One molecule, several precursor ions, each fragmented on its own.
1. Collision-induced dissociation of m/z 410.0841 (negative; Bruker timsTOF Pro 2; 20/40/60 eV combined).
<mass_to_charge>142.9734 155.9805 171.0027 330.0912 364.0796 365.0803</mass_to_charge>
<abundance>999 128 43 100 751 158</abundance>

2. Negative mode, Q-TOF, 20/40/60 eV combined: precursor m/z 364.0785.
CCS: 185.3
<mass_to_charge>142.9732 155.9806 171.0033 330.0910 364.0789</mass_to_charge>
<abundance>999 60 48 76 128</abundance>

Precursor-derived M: 365.0859 from 410.0841 as [M+HCOO]-; 365.0858 from 364.0785 as [M-H]-.
What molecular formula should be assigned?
C18H20ClNO3S
What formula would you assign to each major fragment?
from the [M-H]- precursor, 171.0033 C8H8ClS-, 155.9806 C7H5ClS-, 142.9732 C6H4ClS-
Name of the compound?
2-[(4-chlorophenyl)sulfanyl]-N-[(3,4-dimethoxyphenyl)methyl]propanamide
Propose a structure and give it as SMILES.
CC(Sc1ccc(Cl)cc1)C(=O)NCc1ccc(OC)c(OC)c1
